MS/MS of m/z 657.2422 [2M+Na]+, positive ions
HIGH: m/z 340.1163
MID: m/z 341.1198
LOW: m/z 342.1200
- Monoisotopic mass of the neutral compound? 317.1263
- What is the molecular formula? C17H19NO5
- Which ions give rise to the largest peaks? 340.1163 C17H19NNaO5+
- Instrument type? Bruker timsTOF Pro 2
- Which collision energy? 40 eV
- Collision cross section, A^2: 252.2
